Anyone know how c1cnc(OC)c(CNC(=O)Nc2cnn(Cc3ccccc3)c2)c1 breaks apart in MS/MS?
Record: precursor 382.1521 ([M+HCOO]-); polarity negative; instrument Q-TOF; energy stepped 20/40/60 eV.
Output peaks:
81.0335 24
137.0722 6 C7H9N2O-
163.0513 24 C8H7N2O2-
172.0887 6 C10H10N3-
304.1209 7 C17H14N5O-
336.1476 100 C18H18N5O2-
CCS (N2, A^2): 203.8
